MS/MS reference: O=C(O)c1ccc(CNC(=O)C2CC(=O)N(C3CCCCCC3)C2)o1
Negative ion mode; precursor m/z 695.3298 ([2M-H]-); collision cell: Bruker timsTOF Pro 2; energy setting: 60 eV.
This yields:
96.0448 864 C5H6NO-
98.0240 45 C4H4NO2-
206.1193 65 C12H16NO2-
223.1452 999 C12H19N2O2-
303.1707 200 C17H23N2O3-
